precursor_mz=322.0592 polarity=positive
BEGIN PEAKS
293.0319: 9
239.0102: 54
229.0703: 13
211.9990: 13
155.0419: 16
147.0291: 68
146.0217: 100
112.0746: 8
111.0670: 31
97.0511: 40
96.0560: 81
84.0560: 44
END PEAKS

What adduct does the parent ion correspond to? [M+H]+. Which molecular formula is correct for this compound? C10H10F3N5O2S. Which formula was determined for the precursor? C10H11F3N5O2S+. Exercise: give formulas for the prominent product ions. 239.0102 C7H6F3N2O2S+; 146.0217 C6H3F3N+; 97.0511 C3H5N4+; 96.0560 C4H6N3+; 84.0560 C3H6N3+. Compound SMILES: O=S(=O)(NCc1nncn1C)c1ccc(C(F)(F)F)nc1. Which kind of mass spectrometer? Bruker timsTOF Pro 2. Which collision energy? 40 eV. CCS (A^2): 171.1.
